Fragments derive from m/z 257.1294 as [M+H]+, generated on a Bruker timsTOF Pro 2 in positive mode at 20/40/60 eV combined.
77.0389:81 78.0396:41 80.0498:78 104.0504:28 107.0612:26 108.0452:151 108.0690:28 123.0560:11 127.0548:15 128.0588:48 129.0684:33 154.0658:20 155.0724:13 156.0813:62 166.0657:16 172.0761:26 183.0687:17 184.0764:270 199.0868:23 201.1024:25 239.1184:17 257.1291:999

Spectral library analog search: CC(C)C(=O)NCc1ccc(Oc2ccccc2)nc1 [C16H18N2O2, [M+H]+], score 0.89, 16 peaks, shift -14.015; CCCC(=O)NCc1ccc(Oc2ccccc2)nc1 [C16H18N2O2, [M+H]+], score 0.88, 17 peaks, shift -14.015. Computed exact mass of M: 256.1212. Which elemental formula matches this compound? C15H16N2O2. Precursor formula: C15H17N2O2+. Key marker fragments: 77.0389 = phenyl. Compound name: N-[(6-phenoxypyridin-3-yl)methyl]propanamide. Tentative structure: CCC(=O)NCc1ccc(Oc2ccccc2)nc1.
